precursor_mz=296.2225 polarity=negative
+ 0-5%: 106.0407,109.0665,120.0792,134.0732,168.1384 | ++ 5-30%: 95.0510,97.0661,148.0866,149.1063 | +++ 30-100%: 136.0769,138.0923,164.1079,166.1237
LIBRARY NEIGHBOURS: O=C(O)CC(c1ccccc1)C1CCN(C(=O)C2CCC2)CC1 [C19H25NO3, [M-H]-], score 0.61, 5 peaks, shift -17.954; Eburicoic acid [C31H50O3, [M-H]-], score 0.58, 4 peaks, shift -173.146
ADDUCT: [M-H]-
FORMULA: C17H31NO3
FRAGMENTS: 166.1237 C10H16NO-; 164.1079 C10H14NO-; 138.0923 C8H12NO-
SMILES: CCC(CC)(CNC1CCC2(CCOCC2)CC1)C(=O)O
INSTRUMENT: Bruker timsTOF Pro 2
COLLISION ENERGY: 60 eV
CCS: 181.6
